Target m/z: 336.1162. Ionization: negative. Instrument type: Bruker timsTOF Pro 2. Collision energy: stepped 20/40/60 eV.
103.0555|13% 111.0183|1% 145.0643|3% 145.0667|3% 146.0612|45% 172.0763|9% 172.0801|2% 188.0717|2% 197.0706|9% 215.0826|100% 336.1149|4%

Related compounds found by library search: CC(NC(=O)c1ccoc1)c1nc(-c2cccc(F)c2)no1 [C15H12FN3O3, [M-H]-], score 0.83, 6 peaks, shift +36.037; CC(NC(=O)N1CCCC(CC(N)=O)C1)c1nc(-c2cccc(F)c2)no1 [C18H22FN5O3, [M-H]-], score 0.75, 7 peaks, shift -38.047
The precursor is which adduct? [M-H]-
State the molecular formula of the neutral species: C19H16FN3O2
Key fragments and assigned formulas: 172.0763 C11H10NO-; 146.0612 C9H8NO-; 103.0555 C8H7-
Can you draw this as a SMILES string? C=Cc1ccc(C(=O)NC(C)c2nc(-c3cccc(F)c3)no2)cc1
